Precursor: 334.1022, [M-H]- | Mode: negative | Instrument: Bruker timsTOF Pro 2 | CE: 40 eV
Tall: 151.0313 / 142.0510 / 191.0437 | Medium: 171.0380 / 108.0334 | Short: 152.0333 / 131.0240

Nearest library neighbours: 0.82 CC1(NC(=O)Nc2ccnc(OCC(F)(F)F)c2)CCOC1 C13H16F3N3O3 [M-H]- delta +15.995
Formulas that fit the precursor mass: C13H16F3N3O4 (+0.6 ppm), C10H17N5O8 (+5.3 ppm), C13H17ClF3N5 (-8.9 ppm); 69 CHNOPSFCl formulas within 10 ppm
Composition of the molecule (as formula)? C13H16F3N3O4
Major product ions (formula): 191.0437 C7H6F3N2O-; 171.0380 C7H5F2N2O-; 151.0313 C7H4FN2O-; 142.0510 C6H8NO3-; 108.0334 C5H4N2O-
Output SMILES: O1CCC(CO)(NC(=O)Nc2cccn(CC(F)(F)F)c2=O)C1
